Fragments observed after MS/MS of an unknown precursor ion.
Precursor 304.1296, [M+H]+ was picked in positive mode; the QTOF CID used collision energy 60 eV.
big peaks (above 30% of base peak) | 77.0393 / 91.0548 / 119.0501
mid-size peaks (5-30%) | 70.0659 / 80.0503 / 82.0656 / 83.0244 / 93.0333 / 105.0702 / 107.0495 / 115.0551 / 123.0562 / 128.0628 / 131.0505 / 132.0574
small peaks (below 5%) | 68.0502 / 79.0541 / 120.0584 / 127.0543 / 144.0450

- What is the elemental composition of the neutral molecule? C15H17N3O4
- Candidate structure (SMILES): Cc1nn(CC(=O)N2CCC(Oc3ccccc3)C2)c(=O)o1
